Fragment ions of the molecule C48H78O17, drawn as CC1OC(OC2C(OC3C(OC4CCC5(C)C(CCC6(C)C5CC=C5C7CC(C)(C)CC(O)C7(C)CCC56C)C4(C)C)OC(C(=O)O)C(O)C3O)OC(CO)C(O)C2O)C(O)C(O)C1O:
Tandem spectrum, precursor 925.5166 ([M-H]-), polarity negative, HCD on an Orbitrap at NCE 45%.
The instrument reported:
71.0135=999
101.0240=996
59.0135=948
113.0242=801
85.0291=779
143.0345=592
89.0240=531
73.0292=462
131.0345=448
99.0085=441
115.0396=413
205.0708=374
75.0082=340
103.0398=308
87.0084=295
